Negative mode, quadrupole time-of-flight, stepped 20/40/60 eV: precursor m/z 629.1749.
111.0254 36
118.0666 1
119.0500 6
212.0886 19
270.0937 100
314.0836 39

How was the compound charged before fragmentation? [2M-H]-
MolecularFormula: C17H14FNO4
Which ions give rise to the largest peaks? 314.0836 C17H13FNO4-; 270.0937 C16H13FNO2-; 212.0886 C14H11FN-; 119.0500 C8H7O-; 111.0254 C6H4FO-
What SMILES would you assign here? O=C(O)C1CN(C(=O)COc2ccc(F)cc2)c2ccccc21
Which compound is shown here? 1-[2-(4-fluorophenoxy)acetyl]-2,3-dihydro-1H-indole-3-carboxylic acid
